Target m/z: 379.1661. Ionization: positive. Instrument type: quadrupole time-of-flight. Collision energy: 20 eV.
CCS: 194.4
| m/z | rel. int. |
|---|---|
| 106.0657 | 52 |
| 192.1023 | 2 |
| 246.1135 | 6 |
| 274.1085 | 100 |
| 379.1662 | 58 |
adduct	[M+H]+
neutral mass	378.1580
candidate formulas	C12H26ClF3N6S (+2.1 ppm), C22H22N2O4 (+2.3 ppm), C21H27ClO4 (-2.5 ppm), C12H28F2N4O3S2 (+4.6 ppm); 101 CHNOPSFCl formulas within 10 ppm
formula	C22H22N2O4
precursor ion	C22H23N2O4+
fragments	274.1085 C15H16NO4+, 246.1135 C14H16NO3+, 106.0657 C7H8N+
smiles	c1ccccc1N1CC(C(=O)N2CC(C(=O)O)C(c3ccccc3)C2)CC1=O
